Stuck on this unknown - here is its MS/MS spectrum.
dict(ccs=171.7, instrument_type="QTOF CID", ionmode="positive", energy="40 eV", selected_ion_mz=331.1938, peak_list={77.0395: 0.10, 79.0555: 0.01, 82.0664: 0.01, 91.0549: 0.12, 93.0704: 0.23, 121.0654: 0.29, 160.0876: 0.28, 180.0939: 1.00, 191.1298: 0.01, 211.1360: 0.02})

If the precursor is [M+H]+, then M = 331.1938 - 1.0073 = 330.1865 Da.
formula_candidates=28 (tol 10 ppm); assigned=C18H23FN4O; error=+2.8 ppm; rdbe=9
Explained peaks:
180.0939 C9H11FN3+, loss of C9H13NO
121.0654 C8H9O+, loss of C10H15FN4
93.0704 C7H9+, loss of C11H15FN4O
Bond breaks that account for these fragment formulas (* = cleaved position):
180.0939 *CC1CC(F)CN1c1ccncn1
121.0654 *Cc1ccc(CO)cc1
Top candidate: {4-[({[(2S,4S)-4-fluoro-1-(pyrimidin-4-yl)pyrrolidin-2-yl]methyl}(methyl)amino)methyl]phenyl}methanol, C18H23FN4O, SMILES CN(Cc1ccc(CO)cc1)CC1CC(F)CN1c1ccncn1
